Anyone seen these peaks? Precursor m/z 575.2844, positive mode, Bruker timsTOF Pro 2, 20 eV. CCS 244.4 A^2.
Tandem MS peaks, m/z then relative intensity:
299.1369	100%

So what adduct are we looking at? [2M+Na]+. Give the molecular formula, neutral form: C15H20N2O3. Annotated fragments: 299.1369 C15H20N2NaO3+.
